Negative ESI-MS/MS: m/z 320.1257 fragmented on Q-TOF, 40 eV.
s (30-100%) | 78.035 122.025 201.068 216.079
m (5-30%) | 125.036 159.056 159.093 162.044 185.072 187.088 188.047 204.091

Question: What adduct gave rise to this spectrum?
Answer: [M-H]-
Question: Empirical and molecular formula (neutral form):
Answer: C15H19N3O5
Question: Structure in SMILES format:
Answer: c1(C(=O)N2CCCC2(COC)C(=O)NC)ccc(C(=O)O)nc1
